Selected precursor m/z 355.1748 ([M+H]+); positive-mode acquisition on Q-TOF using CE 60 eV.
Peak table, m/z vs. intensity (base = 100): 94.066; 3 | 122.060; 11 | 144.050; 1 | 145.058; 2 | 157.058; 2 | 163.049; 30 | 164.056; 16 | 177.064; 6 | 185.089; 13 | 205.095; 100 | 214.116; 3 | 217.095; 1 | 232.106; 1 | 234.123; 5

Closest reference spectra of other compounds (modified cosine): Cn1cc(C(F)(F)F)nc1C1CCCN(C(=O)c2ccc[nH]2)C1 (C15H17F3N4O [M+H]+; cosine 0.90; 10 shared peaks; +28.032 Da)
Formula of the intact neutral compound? C17H21F3N4O
Which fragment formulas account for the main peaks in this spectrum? 234.123 C10H15F3N3+, 205.095 C9H12F3N2+, 177.064 C7H8F3N2+, 164.056 C6H7F3N2+, 163.049 C6H6F3N2+, 122.060 C7H8NO+, 94.066 C6H8N+
Inferred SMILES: Cc1cc(C)c(C(=O)N2CCCC(c3nc(C(F)(F)F)cn3C)C2)[nH]1
